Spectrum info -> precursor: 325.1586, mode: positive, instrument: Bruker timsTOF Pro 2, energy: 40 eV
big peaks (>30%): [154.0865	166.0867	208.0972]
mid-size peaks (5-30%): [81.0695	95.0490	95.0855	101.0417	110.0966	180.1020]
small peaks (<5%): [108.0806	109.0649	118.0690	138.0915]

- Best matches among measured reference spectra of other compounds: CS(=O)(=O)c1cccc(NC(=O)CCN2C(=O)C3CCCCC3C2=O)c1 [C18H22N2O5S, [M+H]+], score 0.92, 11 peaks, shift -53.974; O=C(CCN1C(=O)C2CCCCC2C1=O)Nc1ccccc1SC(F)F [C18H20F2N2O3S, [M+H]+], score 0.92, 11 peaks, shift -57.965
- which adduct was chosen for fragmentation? [M+H]+
- Candidate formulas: C16H24N2O3S (+1.7 ppm), C9H21FN8O2S (+6.5 ppm), C18H22F2O3 (-7.3 ppm); 39 CHNOPSFCl formulas within 10 ppm
- Molecular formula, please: C16H24N2O3S
- Seeing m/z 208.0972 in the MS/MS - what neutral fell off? C5H11NS
- Which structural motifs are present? amide; imide; thioether
- Candidate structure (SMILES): O=C(CCN1C(=O)C2CCCCC2C1=O)NC1CCSCC1
- State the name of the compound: 3-(1,3-dioxo-octahydro-1H-isoindol-2-yl)-N-(thian-4-yl)propanamide
